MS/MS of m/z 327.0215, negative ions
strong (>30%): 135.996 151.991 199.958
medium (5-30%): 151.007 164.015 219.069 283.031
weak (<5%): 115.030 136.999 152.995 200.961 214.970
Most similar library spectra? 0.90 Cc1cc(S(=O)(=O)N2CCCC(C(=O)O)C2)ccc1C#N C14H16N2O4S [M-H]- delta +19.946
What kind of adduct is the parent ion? [M-H]-
What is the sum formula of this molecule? C13H13ClN2O4S
Determine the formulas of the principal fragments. 283.031 C12H12ClN2O2S-, 214.970 C7H4ClN2O2S-, 199.958 C7H3ClNO2S-, 135.996 C7H3ClN-
Neutral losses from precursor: CO2 (carbon dioxide) to 283.031
Rings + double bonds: 8
Proposed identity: rac-(3R,4R)-1-(3-chloro-4-cyanobenzenesulfonyl)-4-methylpyrrolidine-3-carboxylic acid
Give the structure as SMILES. CC1CN(S(=O)(=O)c2ccc(C#N)c(Cl)c2)CC1C(=O)O
MS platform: Bruker timsTOF Pro 2
Energy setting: 40 eV
CCS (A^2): 168.5
